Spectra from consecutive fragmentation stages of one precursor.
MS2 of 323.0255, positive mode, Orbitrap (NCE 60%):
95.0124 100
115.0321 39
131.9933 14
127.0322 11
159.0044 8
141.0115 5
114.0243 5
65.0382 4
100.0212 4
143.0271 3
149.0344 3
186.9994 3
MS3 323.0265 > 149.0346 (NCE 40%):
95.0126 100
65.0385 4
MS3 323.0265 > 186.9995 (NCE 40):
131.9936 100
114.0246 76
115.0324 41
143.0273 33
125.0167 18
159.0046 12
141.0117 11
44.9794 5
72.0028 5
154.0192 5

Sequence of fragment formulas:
C12H11N4O3S2+ -(C6H4N2O2)-> C6H7N2OS2+
Question: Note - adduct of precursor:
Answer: [M+H]+
Question: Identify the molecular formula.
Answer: C12H10N4O3S2
Question: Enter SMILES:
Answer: Cc1csc(NC(=O)CSc2nnc(-c3ccco3)o2)n1
Question: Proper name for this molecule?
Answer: 2-[[5-(furan-2-yl)-1,3,4-oxadiazol-2-yl]sulfanyl]-N-(4-methyl-1,3-thiazol-2-yl)acetamide
